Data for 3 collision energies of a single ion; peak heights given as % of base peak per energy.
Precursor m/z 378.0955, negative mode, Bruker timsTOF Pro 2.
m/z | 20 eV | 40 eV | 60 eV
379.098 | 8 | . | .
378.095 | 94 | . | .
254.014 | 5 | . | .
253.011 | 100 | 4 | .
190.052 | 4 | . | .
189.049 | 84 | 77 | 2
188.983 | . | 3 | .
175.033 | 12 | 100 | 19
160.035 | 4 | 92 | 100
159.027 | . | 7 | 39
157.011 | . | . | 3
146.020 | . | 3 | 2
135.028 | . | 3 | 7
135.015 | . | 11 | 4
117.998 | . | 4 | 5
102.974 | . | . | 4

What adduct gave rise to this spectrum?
[M-H]-
Major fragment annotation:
253.011 C10H9N2O2S2-; 175.033 C9H7N2S-
Elemental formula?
C17H21N3O3S2
2D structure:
O=C(CS(=O)(=O)Cc1nnc(-c2ccccc2)s1)NC1CCCCC1
